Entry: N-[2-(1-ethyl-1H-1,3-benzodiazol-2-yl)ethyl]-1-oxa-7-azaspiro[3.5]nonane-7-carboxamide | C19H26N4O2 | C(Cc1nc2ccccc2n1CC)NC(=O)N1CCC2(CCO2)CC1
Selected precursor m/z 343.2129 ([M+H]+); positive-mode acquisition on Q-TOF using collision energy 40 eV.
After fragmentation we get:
# Large [> 30 %]
216.114 [C12H14N3O+]
# Medium [5–30 %]
132.069 [C8H8N2+] 160.100 [C10H12N2+] 173.108 [C11H13N2+]
# Small [≤ 5 %]
145.077 [C9H9N2+] 188.082 [C10H10N3O+]
